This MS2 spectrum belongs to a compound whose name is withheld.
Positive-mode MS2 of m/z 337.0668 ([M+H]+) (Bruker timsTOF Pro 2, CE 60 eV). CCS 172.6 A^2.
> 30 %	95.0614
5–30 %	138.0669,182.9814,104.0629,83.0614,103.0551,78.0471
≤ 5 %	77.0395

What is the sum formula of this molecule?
C14H17BrN4O
Structure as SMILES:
Cc1cccc(CNC(=O)NCc2ccnn2C)c1Br
Name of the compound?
1-[(2-bromo-3-methylphenyl)methyl]-3-[(1-methyl-1H-pyrazol-5-yl)methyl]urea
